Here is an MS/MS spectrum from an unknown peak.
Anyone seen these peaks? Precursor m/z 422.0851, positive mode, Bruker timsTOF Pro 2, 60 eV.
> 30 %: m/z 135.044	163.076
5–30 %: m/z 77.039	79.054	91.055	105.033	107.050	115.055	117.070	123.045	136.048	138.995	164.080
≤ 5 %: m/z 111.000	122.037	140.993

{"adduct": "[M+H]+", "formula": "C20H20ClNO5S", "smiles": "O=C(NCc1cccc2c1OCCCO2)C1(S(=O)(=O)c2ccc(Cl)cc2)CC1"}
